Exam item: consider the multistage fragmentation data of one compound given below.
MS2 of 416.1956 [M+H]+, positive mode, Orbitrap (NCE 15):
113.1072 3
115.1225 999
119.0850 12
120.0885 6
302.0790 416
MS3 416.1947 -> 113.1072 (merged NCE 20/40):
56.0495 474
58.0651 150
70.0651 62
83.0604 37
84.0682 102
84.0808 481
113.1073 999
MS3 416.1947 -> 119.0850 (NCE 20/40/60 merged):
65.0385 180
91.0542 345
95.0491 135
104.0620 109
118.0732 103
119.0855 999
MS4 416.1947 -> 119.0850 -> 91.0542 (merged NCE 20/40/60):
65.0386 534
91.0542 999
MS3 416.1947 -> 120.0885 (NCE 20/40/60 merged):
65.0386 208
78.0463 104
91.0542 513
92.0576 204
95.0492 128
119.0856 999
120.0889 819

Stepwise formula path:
C23H25F3N3O+ -(C17H12F3NO)-> C6H13N2+
Best-fit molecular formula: C23H24F3N3O. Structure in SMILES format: CCN1CCN(C(c2ccc(C(F)(F)F)cc2)c2ccc3cccnc3c2O)CC1.
